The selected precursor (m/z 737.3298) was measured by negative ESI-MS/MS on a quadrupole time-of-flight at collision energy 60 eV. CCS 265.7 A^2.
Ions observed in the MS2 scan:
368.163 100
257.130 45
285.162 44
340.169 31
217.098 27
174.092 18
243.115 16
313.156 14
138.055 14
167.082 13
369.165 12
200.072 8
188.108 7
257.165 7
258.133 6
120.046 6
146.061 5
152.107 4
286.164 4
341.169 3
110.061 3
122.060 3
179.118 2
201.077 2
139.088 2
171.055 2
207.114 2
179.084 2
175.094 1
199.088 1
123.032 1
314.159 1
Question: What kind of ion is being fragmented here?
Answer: [2M-H]-
Question: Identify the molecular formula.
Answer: C20H23N3O4
Question: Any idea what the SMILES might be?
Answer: O=C(C1CCCN1C(=O)c1ccccc1)N1CCC(c2cc(O)no2)CC1
